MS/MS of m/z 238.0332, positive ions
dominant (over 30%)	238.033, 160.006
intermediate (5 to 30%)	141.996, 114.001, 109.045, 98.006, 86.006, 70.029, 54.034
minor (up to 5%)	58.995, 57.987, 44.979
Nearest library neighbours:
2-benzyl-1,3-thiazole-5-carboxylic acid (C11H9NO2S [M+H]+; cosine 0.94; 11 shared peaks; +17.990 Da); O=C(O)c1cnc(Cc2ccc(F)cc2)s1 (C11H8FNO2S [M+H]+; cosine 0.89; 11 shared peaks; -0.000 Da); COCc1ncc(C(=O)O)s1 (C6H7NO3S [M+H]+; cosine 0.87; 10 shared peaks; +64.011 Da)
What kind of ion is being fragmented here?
[M+H]+
Which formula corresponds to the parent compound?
C11H8FNO2S
Which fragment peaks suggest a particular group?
109.045 = fluorobenzyl
Structure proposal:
O=C(O)c1cnc(Cc2ccccc2F)s1
Instrument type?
Orbitrap ID-X, MSn scans merged into one pseudo-MS2
Collision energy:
stepped or merged NCE 20/40/45/60
